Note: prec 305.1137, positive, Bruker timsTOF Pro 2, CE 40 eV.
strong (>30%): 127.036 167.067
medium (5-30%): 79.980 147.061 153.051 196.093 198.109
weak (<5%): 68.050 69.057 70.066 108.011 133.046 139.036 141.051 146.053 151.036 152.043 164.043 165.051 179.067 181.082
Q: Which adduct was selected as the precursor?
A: [M+H]+
Q: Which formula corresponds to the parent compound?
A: C13H18F2N2O2S
Q: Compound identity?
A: 3-(2,5-difluorophenyl)-N-ethylpiperidine-1-sulfonamide
Q: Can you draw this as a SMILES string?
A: CCNS(=O)(=O)N1CCCC(c2cc(F)ccc2F)C1
